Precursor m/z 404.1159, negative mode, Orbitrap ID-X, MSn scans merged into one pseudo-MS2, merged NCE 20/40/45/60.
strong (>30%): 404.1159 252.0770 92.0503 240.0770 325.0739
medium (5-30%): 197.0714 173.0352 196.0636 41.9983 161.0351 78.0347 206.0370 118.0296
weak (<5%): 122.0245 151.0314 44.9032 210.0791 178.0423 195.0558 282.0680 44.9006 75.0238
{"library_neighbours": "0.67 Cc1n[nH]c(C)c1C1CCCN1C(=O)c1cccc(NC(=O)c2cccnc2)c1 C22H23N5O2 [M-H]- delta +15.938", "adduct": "[M-H]-", "candidate_formulas": "C16H17ClFN9O (+0.8 ppm), C12H22ClF2N5O6 (+1.3 ppm), C23H20ClN3O2 (-3.0 ppm), C11H17ClF5N9 (+4.0 ppm); 75 CHNOPSFCl formulas within 5 ppm", "formula": "C23H20ClN3O2", "diagnostic_ions": "41.9983 = cyanate", "rdbe": "15", "smiles": "c1cc(NC(=O)c2ccncc2)ccc1C(=O)NCC1(c2ccc(Cl)cc2)CC1"}
